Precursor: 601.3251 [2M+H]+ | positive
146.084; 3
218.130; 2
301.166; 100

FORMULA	C16H20N4O2
PRECURSOR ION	C32H41N8O4+
FRAGMENTS	301.166 C16H21N4O2+
SMILES	CCN(C(=O)c1ccc2nc(C)n(C)c2c1)C1CCNC1=O
INSTRUMENT	Bruker timsTOF Pro 2
COLLISION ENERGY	60 eV
CCS	237.2
